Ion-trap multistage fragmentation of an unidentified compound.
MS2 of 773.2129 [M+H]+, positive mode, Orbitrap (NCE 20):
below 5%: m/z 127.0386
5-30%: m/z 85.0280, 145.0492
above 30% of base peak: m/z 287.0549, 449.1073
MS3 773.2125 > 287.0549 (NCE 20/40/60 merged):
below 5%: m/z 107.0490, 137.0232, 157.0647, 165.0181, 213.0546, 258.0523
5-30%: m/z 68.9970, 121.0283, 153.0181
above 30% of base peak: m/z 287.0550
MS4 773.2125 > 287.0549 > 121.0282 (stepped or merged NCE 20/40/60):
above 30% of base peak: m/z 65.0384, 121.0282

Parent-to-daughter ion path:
C33H41O21+ -(C18H30O15)-> C15H11O6+
FORMULA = C33H40O21
CLASS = Phenylpropanoids and polyketides > Flavonoids
NP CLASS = Shikimates and Phenylpropanoids / Flavonoids / Flavonols
SMILES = O=c1c(OC2OC(CO)C(O)C(O)C2OC2OC(CO)C(O)C(O)C2O)c(-c2ccc(O)cc2)oc2cc(OC3OC(CO)C(O)C(O)C3O)cc(O)c12
NAME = Kaempferol 3-sophoroside-7-glucoside
